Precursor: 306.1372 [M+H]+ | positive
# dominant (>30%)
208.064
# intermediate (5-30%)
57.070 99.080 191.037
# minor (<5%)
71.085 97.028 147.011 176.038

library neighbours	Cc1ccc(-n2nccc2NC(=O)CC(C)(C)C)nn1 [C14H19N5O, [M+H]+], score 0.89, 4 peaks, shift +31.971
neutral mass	305.1297
candidate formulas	C13H23NO5S (+0.8 ppm), C13H21ClFN3O2 (-2.3 ppm), C10H21F2NO7 (+4.3 ppm); 14 CHNOPSFCl formulas within 5 ppm
formula	C13H23NO5S
fragments	208.064 C7H14NO4S+, 191.037 C7H11O4S+, 99.080 C6H11O+, 71.085 C5H11+, 57.070 C4H9+
diagnostic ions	57.070 = butyl cation
groups	ester, amide, sulfone, methoxy
smiles	COC(=O)C1(CNC(=O)CC(C)(C)C)CC1S(C)(=O)=O
instrument	Orbitrap ID-X
collision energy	NCE 30
